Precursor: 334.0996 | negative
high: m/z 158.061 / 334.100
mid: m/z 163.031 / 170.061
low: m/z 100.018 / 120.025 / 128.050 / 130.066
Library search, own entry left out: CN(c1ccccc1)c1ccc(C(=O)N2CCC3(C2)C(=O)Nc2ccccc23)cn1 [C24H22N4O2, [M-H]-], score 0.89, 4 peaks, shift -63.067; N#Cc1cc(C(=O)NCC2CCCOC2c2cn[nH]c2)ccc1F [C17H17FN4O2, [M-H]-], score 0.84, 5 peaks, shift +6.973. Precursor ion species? [M-H]-. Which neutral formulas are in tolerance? C19H14FN3O2 (-0.4 ppm), C9H18ClN9OS (+7.5 ppm), C13H21NO7S (+9.0 ppm); 70 CHNOPSFCl formulas within 10 ppm. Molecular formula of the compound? C19H14FN3O2. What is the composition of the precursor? C19H13FN3O2-. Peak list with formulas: 170.061 C11H8NO-; 163.031 C8H4FN2O-; 158.061 C10H8NO-; 130.066 C9H8N-. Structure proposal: c12ccccc1NC(=O)C21CCN(C(=O)c2ccc(F)c(C#N)c2)C1. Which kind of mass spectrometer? Bruker timsTOF Pro 2. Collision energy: stepped 20/40/60 eV. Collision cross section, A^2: 179.1.
